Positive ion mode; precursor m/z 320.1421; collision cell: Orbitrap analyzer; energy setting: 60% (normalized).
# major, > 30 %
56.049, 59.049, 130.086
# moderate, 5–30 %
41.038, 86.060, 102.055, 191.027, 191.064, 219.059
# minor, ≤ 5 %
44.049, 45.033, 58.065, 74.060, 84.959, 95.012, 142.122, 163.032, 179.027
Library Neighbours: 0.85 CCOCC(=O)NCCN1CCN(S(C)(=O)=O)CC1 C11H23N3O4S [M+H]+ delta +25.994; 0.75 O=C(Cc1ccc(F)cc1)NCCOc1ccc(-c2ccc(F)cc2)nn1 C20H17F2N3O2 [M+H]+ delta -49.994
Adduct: [M+H]+
Candidate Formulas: C13H25ClF3NS (0.0 ppm), C13H19F2N3O4 (+1.4 ppm), C16H21N3O2S (-2.0 ppm), C17H22NO3P (+3.4 ppm); 22 CHNOPSFCl formulas within 5 ppm
Formula: C16H21N3O2S
Fragments: 219.059 C11H11N2OS+; 191.064 C10H11N2S+; 130.086 C6H12NO2+; 102.055 C4H8NO2+; 86.060 C4H8NO+; 59.049 C3H7O+; 56.049 C3H6N+; 41.038 C3H5+
Smiles: CCOCC(=O)NCCn1nc(-c2cccs2)cc1C1CC1
